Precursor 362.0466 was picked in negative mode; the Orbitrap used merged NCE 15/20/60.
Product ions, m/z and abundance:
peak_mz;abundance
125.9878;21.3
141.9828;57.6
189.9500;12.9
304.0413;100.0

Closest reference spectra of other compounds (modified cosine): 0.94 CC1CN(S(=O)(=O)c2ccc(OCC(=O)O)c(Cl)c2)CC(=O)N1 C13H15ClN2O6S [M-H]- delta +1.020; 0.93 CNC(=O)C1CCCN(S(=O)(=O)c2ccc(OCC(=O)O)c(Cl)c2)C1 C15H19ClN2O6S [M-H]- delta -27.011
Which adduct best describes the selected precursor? [M-H]-
Top-ranked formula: C14H18ClNO6S
Proposed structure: COC1CC(N(C)S(=O)(=O)c2ccc(OCC(=O)O)c(Cl)c2)C1
